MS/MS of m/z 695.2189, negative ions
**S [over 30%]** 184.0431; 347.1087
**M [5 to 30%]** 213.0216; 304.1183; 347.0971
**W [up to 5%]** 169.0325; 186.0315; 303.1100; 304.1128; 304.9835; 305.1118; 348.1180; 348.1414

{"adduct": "[2M-H]-", "formula": "C17H20N2O4S", "rdbe": "9", "smiles": "CCc1cccnc1CNS(=O)(=O)c1cc(C(=O)O)cc(C)c1C", "instrument": "Bruker timsTOF Pro 2", "collision_energy": "20/40/60 eV combined", "ccs": "252.8"}
